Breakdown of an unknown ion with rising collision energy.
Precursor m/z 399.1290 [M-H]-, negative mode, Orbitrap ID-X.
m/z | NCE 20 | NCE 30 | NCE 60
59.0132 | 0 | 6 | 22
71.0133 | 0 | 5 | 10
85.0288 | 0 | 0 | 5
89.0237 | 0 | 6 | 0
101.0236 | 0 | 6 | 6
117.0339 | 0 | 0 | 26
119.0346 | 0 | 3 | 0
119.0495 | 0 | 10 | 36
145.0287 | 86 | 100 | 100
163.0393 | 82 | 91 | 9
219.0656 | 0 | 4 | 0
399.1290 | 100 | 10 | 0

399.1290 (C18H23O10-) rules the low-energy spectrum, and 145.0287 (C9H5O2-) rules the high-energy one.
1. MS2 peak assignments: 163.0393 C9H7O3-, 145.0287 C9H5O2-, 119.0495 C8H7O-, 117.0339 C8H5O-, 59.0132 C2H3O2-
2. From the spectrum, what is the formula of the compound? C18H24O10
3. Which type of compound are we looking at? Glycerolipids
4. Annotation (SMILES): O=C(C=Cc1ccc(O)cc1)OC(CO)COC1OC(CO)C(O)C(O)C1O
5. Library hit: Regaloside H
6. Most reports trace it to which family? Liliaceae
